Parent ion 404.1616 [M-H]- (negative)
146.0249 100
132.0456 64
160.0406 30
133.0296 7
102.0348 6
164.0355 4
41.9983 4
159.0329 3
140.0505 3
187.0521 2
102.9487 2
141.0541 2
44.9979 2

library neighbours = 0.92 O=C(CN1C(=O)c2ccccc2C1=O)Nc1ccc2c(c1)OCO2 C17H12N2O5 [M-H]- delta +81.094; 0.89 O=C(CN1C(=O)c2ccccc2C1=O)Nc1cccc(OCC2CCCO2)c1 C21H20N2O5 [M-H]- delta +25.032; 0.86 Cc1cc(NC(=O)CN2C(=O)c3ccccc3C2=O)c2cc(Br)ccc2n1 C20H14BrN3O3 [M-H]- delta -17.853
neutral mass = 405.1689
formula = C23H23N3O4
fragments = 160.0406 C9H6NO2-, 146.0249 C8H4NO2-, 132.0456 C8H6NO-
smiles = CC(C)CN1C(=O)CCc2cc(NC(=O)CN3C(=O)c4ccccc4C3=O)ccc21
instrument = Orbitrap ID-X
collision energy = 60% (normalized)
